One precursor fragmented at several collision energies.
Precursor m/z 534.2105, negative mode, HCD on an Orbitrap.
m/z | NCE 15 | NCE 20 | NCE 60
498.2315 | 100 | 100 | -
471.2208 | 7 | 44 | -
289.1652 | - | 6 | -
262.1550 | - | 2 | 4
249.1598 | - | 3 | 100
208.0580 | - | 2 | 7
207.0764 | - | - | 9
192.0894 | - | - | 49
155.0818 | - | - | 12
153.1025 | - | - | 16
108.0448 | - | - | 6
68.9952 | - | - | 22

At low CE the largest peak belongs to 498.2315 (C23H31F3N5O4-); by high CE, 249.1598 (C14H21N2O2-) is largest.
ADDUCT	[M+Cl]-
FRAGMENTS	498.2315 C23H31F3N5O4-; 471.2208 C22H30F3N4O4-; 249.1598 C14H21N2O2-; 68.9952 CF3-
FORMULA	C23H32F3N5O4
SMILES	CC(C)(C)C(NC(=O)C(F)(F)F)C(=O)N1CC2C(C1C(=O)NC(C#N)CC1CCNC1=O)C2(C)C
NAME	Nirmatrelvir
